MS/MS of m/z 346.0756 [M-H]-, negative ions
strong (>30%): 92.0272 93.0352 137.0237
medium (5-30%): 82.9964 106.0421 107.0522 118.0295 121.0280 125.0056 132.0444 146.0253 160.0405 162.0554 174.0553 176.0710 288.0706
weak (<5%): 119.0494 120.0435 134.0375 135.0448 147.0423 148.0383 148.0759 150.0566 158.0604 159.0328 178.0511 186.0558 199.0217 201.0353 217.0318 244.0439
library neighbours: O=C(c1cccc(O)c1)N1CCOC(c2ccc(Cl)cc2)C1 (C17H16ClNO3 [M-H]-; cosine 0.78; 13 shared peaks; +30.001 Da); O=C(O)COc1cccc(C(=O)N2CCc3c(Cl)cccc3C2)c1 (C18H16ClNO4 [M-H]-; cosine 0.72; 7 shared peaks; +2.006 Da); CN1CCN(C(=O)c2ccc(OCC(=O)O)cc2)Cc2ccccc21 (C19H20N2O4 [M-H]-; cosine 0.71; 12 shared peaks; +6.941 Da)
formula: C17H17NO5S
precursor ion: C17H16NO5S-
fragments: 288.0706 C15H14NO3S-; 160.0405 C9H6NO2-; 146.0253 C8H4NO2-; 118.0295 C7H4NO-; 106.0421 C7H6O-; 93.0352 C6H5O-; 92.0272 C6H4O-; 82.9964 C4H3S-
rdbe: 10
groups: carboxylic acid, amide, benzene ring, morpholine, thiophene
smiles: O=C(O)COc1cccc(C(=O)N2CCOC(c3ccsc3)C2)c1
name: 2-{3-[2-(thiophen-3-yl)morpholine-4-carbonyl]phenoxy}acetic acid
instrument: Bruker timsTOF Pro 2
collision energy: 60 eV
ccs: 178.3
